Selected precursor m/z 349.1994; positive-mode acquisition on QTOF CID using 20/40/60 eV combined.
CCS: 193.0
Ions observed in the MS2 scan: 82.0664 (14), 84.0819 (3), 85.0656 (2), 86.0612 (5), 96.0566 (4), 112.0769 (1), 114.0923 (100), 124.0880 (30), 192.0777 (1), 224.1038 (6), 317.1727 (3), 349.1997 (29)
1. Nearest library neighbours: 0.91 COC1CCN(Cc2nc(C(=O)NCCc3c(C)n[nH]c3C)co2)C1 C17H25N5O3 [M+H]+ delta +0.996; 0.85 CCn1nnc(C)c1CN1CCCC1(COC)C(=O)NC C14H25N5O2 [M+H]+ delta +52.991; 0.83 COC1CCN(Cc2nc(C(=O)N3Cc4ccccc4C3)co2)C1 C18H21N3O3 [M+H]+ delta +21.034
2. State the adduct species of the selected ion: [M+H]+
3. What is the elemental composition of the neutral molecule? C16H24N6O3
4. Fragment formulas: 224.1038 C10H14N3O3+, 124.0880 C6H10N3+, 114.0923 C6H12NO+, 96.0566 C4H6N3+, 86.0612 C4H8NO+, 84.0819 C5H10N+, 82.0664 C5H8N+
5. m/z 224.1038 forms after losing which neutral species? C6H11N3
6. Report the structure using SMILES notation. CCn1nc(C)c(CNC(=O)c2coc(CN3CCC(OC)C3)n2)n1
